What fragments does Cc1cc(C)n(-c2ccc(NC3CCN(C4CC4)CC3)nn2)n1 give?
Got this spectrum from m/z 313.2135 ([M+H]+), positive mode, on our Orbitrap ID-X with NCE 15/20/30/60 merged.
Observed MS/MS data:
mz,intensity,formula
313.213,999,C17H25N6+
256.156,124,C14H18N5+
242.140,762,C13H16N5+
124.112,272,C8H14N+
96.080,84,C6H10N+
82.065,49,C5H8N+
70.065,125,C4H8N+
55.054,257,C4H7+
